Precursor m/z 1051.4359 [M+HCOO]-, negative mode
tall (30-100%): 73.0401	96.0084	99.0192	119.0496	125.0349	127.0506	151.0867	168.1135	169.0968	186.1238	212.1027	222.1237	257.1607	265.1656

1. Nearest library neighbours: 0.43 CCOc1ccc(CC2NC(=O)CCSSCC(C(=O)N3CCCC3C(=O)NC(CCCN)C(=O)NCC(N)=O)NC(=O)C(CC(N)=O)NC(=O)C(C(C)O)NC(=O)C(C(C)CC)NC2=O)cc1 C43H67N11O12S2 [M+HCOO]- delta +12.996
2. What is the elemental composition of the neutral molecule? C43H66N12O12S2
3. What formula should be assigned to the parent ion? C44H67N12O14S2-
4. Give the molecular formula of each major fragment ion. 168.1135 C8H14N3O-; 73.0401 C2H5N2O-
5. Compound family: Amino acids, peptides, and analogues
6. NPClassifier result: Amino acids and Peptides / Oligopeptides
7. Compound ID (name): oxystin
8. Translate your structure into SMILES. CCC(C)C1NC(=O)C(Cc2ccc(O)cc2)NC(=O)C(N)CSSCC(C(=O)N2CCCC2C(=O)NC(CC(C)C)C(=O)NCC(N)=O)NC(=O)C(CC(N)=O)NC(=O)C(CCC(N)=O)NC1=O
9. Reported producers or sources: Oxystelma esculentum
10. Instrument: Orbitrap ID-X
11. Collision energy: NCE 60%
